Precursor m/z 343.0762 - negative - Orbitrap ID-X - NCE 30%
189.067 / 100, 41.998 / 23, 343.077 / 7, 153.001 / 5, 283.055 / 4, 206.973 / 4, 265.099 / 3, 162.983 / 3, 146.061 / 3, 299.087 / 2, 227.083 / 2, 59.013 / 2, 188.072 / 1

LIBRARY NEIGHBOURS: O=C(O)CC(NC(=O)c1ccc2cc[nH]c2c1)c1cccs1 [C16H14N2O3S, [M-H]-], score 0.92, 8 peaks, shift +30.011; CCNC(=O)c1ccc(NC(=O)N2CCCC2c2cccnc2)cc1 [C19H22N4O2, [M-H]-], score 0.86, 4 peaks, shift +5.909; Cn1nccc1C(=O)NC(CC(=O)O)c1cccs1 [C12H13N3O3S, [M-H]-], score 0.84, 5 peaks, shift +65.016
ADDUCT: [M-H]-
FORMULA: C17H16N2O4S
FRAGMENTS: 189.067 C10H9N2O2-; 153.001 C7H5O2S-; 41.998 CNO-
DIAGNOSTIC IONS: 41.998 = cyanate
GROUPS: carboxylic acid, amide, lactam, benzene ring, thiophene
SMILES: O=C(O)CC(NC(=O)c1ccc2c(c1)CCC(=O)N2)c1cccs1
